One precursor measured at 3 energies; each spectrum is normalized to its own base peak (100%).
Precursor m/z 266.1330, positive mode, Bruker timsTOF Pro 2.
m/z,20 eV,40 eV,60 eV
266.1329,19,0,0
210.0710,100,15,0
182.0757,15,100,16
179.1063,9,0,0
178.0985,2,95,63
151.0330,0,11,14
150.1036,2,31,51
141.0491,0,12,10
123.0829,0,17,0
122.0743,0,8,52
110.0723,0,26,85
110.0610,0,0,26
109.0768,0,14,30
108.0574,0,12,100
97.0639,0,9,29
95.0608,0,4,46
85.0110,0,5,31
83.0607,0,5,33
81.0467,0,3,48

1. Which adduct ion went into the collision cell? [M+H]+
2. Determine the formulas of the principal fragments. 210.0710 C9H12N3OS+; 182.0757 C8H12N3S+; 178.0985 C9H12N3O+; 150.1036 C8H12N3+; 110.0723 C5H8N3+; 109.0768 C6H9N2+; 95.0608 C5H7N2+; 85.0110 C4H5S+
3. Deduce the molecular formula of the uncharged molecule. C13H19N3OS
4. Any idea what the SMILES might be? C=C(C)CSC1CCCN(c2cnn(C)c2)C1=O
